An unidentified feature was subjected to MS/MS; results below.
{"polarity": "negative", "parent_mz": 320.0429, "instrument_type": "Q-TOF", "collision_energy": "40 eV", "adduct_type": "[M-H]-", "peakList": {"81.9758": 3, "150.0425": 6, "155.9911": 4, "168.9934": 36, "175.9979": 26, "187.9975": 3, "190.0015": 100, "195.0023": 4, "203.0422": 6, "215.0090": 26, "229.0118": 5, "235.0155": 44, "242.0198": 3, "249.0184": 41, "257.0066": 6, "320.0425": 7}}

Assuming [M-H]-, subtracting the adduct gives 320.0429 + 1.0073 = 321.0502 Da for the neutral.
Of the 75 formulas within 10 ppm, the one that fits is C13H9F2N5OS (+1.8 ppm, RDBE 11).
Key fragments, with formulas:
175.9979 C9H3FNS-, loss of C4H5FN4O
155.9911 C9H2NS-, loss of C4H6F2N4O
Our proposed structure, Cn1nncc1C(=O)Nc1nc(-c2cc(F)ccc2F)cs1, matches the formula C13H9F2N5OS.
